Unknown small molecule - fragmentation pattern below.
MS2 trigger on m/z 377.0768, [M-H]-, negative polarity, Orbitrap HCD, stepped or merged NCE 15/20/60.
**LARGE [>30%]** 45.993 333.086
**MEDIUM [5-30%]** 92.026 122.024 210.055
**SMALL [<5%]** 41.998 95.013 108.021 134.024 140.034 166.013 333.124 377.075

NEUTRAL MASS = 378.0852
FRAGMENTS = 333.086 C19H13N2O4-; 210.055 C13H8NO2-; 122.024 C6H4NO2-; 92.026 C6H4O-; 45.993 NO2-
FORMULA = C20H14N2O6
CLASS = Benzene and substituted derivatives / Anilides
GROUPS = carboxylic acid, amide, nitro, benzene ring
SMILES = O=C(Nc1ccc(Oc2ccccc2)cc1)c1cccc([N+](=O)[O-])c1C(=O)O
